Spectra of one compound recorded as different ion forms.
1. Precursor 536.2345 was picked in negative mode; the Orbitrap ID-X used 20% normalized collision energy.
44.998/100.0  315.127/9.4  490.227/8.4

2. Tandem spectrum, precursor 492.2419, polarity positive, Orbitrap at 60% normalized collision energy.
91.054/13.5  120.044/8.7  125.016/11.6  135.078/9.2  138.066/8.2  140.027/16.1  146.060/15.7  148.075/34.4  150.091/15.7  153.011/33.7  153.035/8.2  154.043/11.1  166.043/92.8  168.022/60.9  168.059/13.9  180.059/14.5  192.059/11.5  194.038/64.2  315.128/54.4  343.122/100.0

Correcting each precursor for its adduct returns 491.2363 from 536.2345 as [M+HCOO]-, 491.2346 from 492.2419 as [M+H]+.
Candidate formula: C27H33N5O2S
What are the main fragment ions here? from the [M+HCOO]- precursor, 490.227 C27H32N5O2S-, 315.127 C16H19N4OS-
Tentative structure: COc1ccccc1N1CCN(c2cc(SCC(=O)NC(C)CCc3ccccc3)ncn2)CC1
Substance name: 2-({6-[4-(2-METHOXYPHENYL)PIPERAZIN-1-YL]PYRIMIDIN-4-YL}SULFANYL)-N-(4-PHENYLBUTAN-2-YL)ACETAMIDE
